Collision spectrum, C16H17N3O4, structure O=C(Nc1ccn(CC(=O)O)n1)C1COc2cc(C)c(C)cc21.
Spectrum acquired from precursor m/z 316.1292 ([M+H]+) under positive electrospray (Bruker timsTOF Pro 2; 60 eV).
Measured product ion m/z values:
w (0-5%):
152.0459	145.0656	132.0575	122.0353	108.0556	93.0700	79.0544
m (5-30%):
147.0812	117.0699	115.0550	104.0621	103.0550	96.0559	77.0390
s (30-100%):
119.0860	91.0546
CCS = 178.0
